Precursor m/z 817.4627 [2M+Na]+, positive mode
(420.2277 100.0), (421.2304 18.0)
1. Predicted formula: C23H31N3O3
2. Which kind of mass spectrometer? Bruker timsTOF Pro 2
3. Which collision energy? 40 eV
4. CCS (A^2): 288.9
